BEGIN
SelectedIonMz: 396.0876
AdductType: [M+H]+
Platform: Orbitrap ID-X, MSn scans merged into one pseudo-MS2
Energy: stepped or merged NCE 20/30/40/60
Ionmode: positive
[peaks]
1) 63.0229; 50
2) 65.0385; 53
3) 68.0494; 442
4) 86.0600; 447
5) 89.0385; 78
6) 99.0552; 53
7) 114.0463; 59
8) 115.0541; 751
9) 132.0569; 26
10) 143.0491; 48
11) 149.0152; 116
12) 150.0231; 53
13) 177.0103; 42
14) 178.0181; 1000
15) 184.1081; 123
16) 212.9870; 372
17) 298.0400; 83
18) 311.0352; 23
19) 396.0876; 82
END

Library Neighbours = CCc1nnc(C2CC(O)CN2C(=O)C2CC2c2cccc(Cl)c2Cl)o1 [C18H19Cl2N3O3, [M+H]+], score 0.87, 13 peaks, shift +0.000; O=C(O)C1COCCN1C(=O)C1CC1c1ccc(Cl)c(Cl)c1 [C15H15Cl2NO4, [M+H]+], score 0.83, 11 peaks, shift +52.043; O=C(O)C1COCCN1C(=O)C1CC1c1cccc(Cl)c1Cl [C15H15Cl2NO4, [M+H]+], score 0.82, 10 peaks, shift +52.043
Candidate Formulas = C18H19Cl2N3O3 (-0.1 ppm), C13H15F6NO6 (-0.1 ppm), C10H18F4N5O3PS (-0.2 ppm), C15H15F2N7S2 (+1.2 ppm), C11H16Cl2FN9O2 (+3.8 ppm); 81 CHNOPSFCl formulas within 5 ppm
Formula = C18H19Cl2N3O3
Smiles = CCc1nnc(C2CC(O)CN2C(=O)C2CC2c2ccc(Cl)cc2Cl)o1
